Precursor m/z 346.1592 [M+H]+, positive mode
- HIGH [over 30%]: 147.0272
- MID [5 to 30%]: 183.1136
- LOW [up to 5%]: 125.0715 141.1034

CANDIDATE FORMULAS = C18H23N3O2S (+2.4 ppm), C15H22ClF2N5 (-3.6 ppm), C12H26Cl2FN5O (+6.0 ppm); 58 CHNOPSFCl formulas within 10 ppm
FORMULA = C18H23N3O2S
SMILES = CC(=O)N(C)C1CCN(C(=O)NCc2csc3ccccc23)CC1
INSTRUMENT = Bruker timsTOF Pro 2
COLLISION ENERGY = 20 eV
CCS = 179.8
